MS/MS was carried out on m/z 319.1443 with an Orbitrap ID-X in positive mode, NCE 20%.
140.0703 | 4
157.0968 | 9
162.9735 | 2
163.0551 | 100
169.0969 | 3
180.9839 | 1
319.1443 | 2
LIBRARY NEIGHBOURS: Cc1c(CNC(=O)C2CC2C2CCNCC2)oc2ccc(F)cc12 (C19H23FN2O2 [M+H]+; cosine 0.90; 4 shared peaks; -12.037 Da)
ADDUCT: [M+H]+
FORMULA: C17H19FN2O3
FRAGMENTS: 163.0551 C10H8FO+, 157.0968 C7H13N2O2+, 140.0703 C7H10NO2+
SMILES: Cc1c(CNC(=O)C2CCN(C)C(=O)C2)oc2ccc(F)cc12
